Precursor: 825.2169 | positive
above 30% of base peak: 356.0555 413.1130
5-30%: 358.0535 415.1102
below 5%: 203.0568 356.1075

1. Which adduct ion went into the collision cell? [2M+H]+
2. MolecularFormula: C19H17ClN6O3
3. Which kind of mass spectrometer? Bruker timsTOF Pro 2
4. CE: 20/40/60 eV combined
5. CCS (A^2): 283.5
